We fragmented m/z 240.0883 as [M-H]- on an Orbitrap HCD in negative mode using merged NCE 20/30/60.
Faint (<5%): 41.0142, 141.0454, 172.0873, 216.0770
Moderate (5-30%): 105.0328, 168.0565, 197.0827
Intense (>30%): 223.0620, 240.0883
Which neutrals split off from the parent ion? H3N (ammonia) to 223.0620
Empirical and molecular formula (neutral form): C12H11N5O
What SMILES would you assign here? Nc1nc(=O)c2[nH]cc(Cc3cccnc3)c2[nH]1
